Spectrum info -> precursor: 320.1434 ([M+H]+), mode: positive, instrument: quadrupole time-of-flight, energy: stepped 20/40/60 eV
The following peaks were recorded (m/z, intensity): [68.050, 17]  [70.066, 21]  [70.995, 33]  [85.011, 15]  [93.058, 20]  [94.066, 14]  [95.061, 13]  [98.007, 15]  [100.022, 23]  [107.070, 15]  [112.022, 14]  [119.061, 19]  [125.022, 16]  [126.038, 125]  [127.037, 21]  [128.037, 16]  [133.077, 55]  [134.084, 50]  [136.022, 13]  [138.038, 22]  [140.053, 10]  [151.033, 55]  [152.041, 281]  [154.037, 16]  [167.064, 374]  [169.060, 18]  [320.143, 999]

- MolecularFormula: C16H21N3O2S
- SMILES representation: CN(c1nc(CN2C(=O)CC3(CCCC3)C2=O)cs1)C1CC1
